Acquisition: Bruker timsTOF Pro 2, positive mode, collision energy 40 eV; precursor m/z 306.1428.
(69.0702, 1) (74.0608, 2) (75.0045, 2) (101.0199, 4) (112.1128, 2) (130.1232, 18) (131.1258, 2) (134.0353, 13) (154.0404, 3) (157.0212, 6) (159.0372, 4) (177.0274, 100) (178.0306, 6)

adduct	[M+H]+
neutral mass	305.1351
formula	C13H18F3N3O2
smiles	CCCC1CN(C(=O)c2c(C(F)(F)F)n[nH]c2C)CCO1
name	4-[5-methyl-3-(trifluoromethyl)-1H-pyrazole-4-carbonyl]-2-propylmorpholine
